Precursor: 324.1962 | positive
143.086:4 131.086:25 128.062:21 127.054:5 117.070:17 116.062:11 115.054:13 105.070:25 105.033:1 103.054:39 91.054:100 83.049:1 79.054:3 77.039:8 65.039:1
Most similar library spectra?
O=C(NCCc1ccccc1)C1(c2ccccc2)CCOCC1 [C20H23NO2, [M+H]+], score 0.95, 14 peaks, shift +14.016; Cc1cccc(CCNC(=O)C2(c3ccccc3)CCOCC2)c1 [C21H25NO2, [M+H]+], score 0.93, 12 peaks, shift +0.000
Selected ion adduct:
[M+H]+
Which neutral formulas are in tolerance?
C21H25NO2 (+1.2 ppm), C16H26ClN5 (+3.9 ppm), C15H30ClNO4 (+8.0 ppm), C10H25N7O5 (-8.6 ppm), C19H24F3N (+8.8 ppm); 23 CHNOPSFCl formulas within 10 ppm
What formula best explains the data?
C21H25NO2
Any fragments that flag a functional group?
91.054 = benzyl/tropylium; 77.039 = phenyl
Top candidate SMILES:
O=C(NCCCc1ccccc1)C1(c2ccccc2)CCOCC1
Identify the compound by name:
4-phenyl-N-(3-phenylpropyl)oxane-4-carboxamide
Instrument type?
Bruker timsTOF Pro 2
Energy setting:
60 eV
Collision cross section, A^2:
171.8
